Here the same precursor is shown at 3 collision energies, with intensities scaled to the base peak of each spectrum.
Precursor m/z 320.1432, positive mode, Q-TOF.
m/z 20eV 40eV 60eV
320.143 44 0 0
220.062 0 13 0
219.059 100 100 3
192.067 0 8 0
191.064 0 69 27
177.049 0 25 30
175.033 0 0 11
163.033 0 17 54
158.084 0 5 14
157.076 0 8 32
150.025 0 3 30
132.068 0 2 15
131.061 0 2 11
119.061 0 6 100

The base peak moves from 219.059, C11H11N2OS+, at the lowest energy to 119.061, C7H7N2+, at the highest.
Precursor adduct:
[M+H]+
What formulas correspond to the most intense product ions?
219.059 C11H11N2OS+, 191.064 C10H11N2S+, 177.049 C9H9N2S+, 175.033 C9H7N2S+, 163.033 C8H7N2S+, 150.025 C7H6N2S+, 132.068 C8H8N2+, 131.061 C8H7N2+
Elemental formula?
C16H21N3O2S
Deduced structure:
n1c(SCC(=O)NCC2CCCO2)n(CC)c2ccccc12
